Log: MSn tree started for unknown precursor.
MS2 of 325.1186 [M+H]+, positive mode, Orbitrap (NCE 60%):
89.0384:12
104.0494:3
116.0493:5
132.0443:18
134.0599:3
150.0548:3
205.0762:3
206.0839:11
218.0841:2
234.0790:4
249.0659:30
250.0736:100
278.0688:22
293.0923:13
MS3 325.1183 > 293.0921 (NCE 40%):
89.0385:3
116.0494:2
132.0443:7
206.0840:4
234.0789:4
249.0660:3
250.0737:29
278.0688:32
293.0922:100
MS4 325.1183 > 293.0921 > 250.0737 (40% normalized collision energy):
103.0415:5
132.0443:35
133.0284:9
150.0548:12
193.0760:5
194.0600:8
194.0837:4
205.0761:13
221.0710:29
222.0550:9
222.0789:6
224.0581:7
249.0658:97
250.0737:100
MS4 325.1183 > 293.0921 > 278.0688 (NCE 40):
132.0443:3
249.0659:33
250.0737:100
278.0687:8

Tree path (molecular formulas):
C18H17N2O4+ -(CH4O)-> C17H13N2O3+ -(C2H3O)-> C15H10N2O2+
C18H17N2O4+ -(CH4O)-> C17H13N2O3+ -(CH3)-> C16H10N2O3+
Question: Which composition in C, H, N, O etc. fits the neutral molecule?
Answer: C18H16N2O4
Question: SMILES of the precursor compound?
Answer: c1(-n2cnc(C(=O)OC)c2-c2ccccc2O)ccc(OC)cc1
